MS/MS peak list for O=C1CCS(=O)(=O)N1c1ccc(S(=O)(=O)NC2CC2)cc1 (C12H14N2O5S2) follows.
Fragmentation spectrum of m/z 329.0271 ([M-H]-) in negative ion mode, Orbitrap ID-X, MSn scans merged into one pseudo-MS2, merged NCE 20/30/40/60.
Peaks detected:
41.9982;15 / 63.9620;24 / 64.9698;39 / 92.0501;43 / 118.0293;20 / 146.0605;10 / 173.0710;10 / 181.9908;33 / 210.0219;18 / 237.0325;100 / 265.0636;37 / 329.0247;25
